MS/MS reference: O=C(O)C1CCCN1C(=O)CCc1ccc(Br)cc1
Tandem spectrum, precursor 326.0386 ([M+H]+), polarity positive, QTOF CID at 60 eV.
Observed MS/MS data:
168.9656 [1.00]; 104.0635 [0.66]; 70.0660 [0.23]
90.0468 [0.14]; 89.0398 [0.12]; 103.0554 [0.11]
182.9811 [0.08]; 78.0477 [0.07]
Ion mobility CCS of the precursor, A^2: 164.8
